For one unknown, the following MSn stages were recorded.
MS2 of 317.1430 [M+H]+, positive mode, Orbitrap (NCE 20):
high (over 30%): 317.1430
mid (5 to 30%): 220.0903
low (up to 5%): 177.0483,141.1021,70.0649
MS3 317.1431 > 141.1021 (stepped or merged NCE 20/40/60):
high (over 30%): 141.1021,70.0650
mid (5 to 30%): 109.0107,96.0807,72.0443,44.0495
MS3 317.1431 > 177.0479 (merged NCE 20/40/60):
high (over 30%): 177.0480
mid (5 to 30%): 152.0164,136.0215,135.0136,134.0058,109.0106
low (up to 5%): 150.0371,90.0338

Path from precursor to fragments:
C16H21N4OS+ -(C9H8N2S)-> C7H13N2O+
C16H21N4OS+ -(C7H12N2O)-> C9H9N2S+
Elemental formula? C16H20N4OS. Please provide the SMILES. c1ccc2c(N3CCN(C4CCCNC4=O)CC3)nsc2c1.
